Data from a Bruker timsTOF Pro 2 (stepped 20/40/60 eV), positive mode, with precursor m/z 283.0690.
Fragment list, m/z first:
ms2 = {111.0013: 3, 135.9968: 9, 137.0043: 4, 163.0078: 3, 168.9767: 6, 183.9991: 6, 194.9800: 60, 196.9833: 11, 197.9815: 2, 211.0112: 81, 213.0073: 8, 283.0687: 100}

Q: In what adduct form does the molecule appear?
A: [M+H]+
Q: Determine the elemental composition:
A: C11H14N4OS2
Q: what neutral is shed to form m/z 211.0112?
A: C4H8O
Q: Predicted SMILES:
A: CCC1(O)CN(c2ncnc3nc(SC)sc23)C1
